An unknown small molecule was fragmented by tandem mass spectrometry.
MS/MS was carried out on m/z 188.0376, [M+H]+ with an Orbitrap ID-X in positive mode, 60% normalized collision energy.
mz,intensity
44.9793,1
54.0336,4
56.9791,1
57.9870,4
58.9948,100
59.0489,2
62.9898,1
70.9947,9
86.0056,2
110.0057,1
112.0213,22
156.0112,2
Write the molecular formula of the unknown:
C7H9NO3S
Please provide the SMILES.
COC(C)c1ncc(C(=O)O)s1
Name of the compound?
2-(1-methoxyethyl)-1,3-thiazole-5-carboxylic acid
